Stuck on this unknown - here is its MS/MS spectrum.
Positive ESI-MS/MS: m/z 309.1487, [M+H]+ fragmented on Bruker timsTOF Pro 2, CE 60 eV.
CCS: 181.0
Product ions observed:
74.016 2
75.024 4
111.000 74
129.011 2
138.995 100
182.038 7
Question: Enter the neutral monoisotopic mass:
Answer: 308.1404
Question: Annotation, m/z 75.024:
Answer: C6H3+
Question: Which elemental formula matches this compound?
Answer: C15H21ClN4O
Question: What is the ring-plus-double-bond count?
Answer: 7
Question: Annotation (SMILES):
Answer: NC(=NCCNC(=O)c1ccc(Cl)cc1)NCCC1CC1
Question: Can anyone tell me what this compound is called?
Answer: N-[2-({amino[(2-cyclopropylethyl)amino]methylidene}amino)ethyl]-4-chlorobenzamide
